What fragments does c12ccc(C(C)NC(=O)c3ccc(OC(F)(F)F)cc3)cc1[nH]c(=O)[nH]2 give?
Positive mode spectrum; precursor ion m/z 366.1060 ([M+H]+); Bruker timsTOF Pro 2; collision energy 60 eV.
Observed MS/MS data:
above 30% of base peak:
133.077 161.072 162.067
5-30%:
91.054 [C7H7+] 104.027 106.066 107.060 [C6H7N2+] 116.050 [C8H6N+] 118.065 [C8H8N+] 119.073 [C8H9N+] 132.067 134.048 135.055 [C7H7N2O+] 143.062 189.014 189.019
Collision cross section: 197.1
